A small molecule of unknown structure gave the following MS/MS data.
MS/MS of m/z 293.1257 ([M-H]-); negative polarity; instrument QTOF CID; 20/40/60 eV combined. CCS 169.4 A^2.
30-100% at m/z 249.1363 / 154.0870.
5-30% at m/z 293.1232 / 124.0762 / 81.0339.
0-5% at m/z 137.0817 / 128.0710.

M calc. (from [M-H]-): 293.1257 + 1.0073 = 294.1330 Da
Formula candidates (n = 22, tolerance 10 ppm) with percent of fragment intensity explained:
C13H18N4O4 +0.6 ppm, 100%
C10H19FN4O5 -3.3 ppm, 100%
C8H19ClN8O2 +3.5 ppm, 100%
C11H23N2O5P -5.0 ppm, 100%
Tie-break: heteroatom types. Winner C13H18N4O4 (+0.6 ppm, RDBE 7); runner-up C10H19FN4O5 needs more element kinds.
Explaining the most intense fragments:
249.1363 C12H17N4O2-, loss of carbon dioxide (CO2)
154.0870 C8H12NO2-, loss of C5H5N3O2
124.0762 C7H10NO-, loss of C6H7N3O3
81.0339 C5H5O-, loss of C8H12N4O3
Here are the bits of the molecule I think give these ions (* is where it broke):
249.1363 *C1Cn2c(C)nnc2CN1C(=O)C1CC(C)CO1
Structure: Cc1nnc2n1CC(C(=O)O)N(C(=O)C1CC(C)CO1)C2 (C13H18N4O4).
